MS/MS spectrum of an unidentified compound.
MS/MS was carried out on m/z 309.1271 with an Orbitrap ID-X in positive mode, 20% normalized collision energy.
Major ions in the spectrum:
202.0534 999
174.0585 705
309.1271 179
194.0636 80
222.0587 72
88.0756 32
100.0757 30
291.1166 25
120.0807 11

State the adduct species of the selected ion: [M+H]+. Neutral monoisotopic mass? 308.1195. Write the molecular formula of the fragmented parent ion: C15H21N2O3S+. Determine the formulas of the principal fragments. 222.0587 C11H12NO2S+, 202.0534 C8H12NO3S+, 194.0636 C10H12NOS+, 174.0585 C7H12NO2S+, 100.0757 C5H10NO+, 88.0756 C4H10NO+. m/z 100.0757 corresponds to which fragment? C5H10NO+. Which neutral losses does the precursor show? C4H9NO (morpholine) to 222.0587. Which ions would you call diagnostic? 100.0757 = methylene-morpholinium. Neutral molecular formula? C15H20N2O3S. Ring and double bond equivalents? 7. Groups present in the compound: amide; thioether; benzene ring; morpholine. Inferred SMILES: Cc1ccc(NC(=O)CSCC(=O)N2CCOCC2)cc1.
